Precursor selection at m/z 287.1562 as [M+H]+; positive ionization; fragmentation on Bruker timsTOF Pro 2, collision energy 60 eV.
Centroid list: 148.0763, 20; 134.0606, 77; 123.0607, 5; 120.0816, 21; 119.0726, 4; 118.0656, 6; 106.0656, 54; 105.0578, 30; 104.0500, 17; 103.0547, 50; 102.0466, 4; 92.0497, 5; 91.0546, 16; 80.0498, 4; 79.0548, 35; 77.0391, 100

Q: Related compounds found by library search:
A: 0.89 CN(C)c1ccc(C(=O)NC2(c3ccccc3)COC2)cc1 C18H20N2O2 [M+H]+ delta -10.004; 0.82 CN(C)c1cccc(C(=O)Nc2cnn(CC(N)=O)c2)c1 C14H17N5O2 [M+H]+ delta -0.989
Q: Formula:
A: C17H19FN2O
Q: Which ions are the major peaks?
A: 134.0606 C8H8NO+; 106.0656 C7H8N+; 77.0391 C6H5+
Q: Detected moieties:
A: amide; aniline nitrogen; benzene ring; aryl fluoride
Q: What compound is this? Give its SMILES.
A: CN(C)c1ccc(C(=O)NCCc2cccc(F)c2)cc1
